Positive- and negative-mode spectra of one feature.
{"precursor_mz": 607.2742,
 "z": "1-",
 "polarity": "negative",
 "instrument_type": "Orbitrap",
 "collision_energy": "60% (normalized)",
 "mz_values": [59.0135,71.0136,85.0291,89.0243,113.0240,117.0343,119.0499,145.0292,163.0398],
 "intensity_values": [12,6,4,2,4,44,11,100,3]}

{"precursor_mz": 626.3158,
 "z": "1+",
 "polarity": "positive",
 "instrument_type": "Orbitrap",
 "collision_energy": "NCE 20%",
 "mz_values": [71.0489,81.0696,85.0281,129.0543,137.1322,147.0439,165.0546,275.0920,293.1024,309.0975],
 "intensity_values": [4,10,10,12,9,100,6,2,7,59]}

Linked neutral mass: 608.2815 from 607.2742 as [M-H]-, 608.2820 from 626.3158 as [M+NH4]+
FORMULA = C31H44O12
FRAGMENTS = from the [M-H]- precursor, 145.0292 C9H5O2-; 119.0499 C8H7O-; 117.0343 C8H5O-; 71.0136 C3H3O2-; 59.0135 C2H3O2-
SMILES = CC(C)=CCCC(C)=CCOC1OC(CO)C(OC(=O)C=Cc2ccc(O)cc2)C(OC2OC(C)C(O)C(O)C2O)C1O
NAME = ligurobustoside C
MAIN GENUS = Ligustrum
